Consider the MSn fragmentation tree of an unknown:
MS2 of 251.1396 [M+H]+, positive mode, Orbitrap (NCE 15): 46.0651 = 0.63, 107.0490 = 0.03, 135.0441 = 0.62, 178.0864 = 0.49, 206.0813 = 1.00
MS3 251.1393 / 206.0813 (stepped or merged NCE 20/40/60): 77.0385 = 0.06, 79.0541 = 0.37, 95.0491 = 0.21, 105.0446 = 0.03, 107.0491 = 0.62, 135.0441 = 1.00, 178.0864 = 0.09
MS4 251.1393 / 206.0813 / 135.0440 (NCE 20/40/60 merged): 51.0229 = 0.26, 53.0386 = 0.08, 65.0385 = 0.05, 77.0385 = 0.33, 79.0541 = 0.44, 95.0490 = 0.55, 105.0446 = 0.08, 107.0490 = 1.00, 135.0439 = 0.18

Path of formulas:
C13H19N2O3+, minus C2H7N gives C11H12NO3+, minus C3H5NO gives C8H7O2+
{"formula": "C13H18N2O3", "smiles": "CC(NC(=O)c1ccoc1C1CC1)C(=O)N(C)C"}
